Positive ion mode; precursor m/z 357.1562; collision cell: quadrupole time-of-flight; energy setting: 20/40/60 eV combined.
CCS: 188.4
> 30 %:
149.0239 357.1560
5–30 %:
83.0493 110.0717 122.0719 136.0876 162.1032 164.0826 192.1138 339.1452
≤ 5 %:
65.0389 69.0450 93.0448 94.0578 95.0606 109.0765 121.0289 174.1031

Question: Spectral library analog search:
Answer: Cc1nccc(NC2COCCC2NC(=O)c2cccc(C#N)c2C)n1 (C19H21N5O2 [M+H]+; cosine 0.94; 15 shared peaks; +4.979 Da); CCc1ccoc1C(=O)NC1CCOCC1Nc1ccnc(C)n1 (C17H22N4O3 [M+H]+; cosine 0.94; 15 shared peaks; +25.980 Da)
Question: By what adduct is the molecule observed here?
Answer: [M+H]+
Question: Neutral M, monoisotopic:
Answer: 356.1485
Question: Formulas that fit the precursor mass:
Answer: C18H20N4O4 (+1.3 ppm), C12H26Cl2N6O2 (-1.4 ppm), C14H27F2N2O2PS (-2.7 ppm), C15H30ClO5P (-8.5 ppm), C16H30Cl2O4 (-9.0 ppm); 72 CHNOPSFCl formulas within 10 ppm
Question: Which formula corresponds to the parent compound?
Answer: C18H20N4O4
Question: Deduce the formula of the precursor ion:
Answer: C18H21N4O4+
Question: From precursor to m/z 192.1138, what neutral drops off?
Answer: C8H7NO3
Question: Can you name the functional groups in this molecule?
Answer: amide; benzene ring; pyrimidine
Question: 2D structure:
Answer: Cc1nccc(NC2COCCC2NC(=O)c2cccc3c2OCO3)n1
